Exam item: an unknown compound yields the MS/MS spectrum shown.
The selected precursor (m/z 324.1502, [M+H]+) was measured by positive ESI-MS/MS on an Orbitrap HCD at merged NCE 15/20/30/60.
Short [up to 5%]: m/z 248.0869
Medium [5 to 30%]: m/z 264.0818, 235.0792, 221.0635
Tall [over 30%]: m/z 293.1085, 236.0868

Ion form [M+H]+; neutral M computed as 324.1502 - 1.0073 = 323.1429.
18 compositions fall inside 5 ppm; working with C19H18FN3O (-1.4 ppm; RDBE 12).
My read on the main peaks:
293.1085 C18H14FN2O+, loss of methylamine (CH5N)
264.0818 C17H11FNO+, loss of C2H8N2
236.0868 C16H11FN+, loss of C3H8N2O
235.0792 C16H10FN+, loss of C3H9N2O
221.0635 C15H8FN+, loss of C4H11N2O
Fragment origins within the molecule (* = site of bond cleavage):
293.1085 *Cc1ccc(-c2[nH]c3cc(F)cc4c3c2CCNC4=O)cc1
It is Rucaparib, C19H18FN3O; SMILES string c1cc(-c2[nH]c3cc(F)cc4c3c2CCNC4=O)ccc1CNC.
Class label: Organoheterocyclic compounds > Indoles and derivatives > Indoles
